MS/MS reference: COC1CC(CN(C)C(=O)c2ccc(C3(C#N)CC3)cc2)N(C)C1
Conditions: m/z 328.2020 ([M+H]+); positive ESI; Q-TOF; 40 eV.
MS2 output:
BIG PEAKS, 30-100%: 170.061 [C11H8NO+], 128.108 [C7H14NO+], 96.082 [C6H10N+] | MID-SIZE PEAKS, 5-30%: 142.066 [C10H8N+], 115.055 [C9H7+], 94.066 [C6H8N+], 82.066 [C5H8N+], 81.058 [C5H7N+]
CCS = 187.4
